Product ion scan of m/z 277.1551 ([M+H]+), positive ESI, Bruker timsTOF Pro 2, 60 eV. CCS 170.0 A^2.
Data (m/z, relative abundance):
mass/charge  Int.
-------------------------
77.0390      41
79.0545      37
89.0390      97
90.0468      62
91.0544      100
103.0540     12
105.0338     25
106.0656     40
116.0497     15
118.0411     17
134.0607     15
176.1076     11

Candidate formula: C15H20N2O3. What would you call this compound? N-{[4-(morpholine-4-carbonyl)phenyl]methyl}propanamide. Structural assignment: CCC(=O)NCc1ccc(C(=O)N2CCOCC2)cc1.
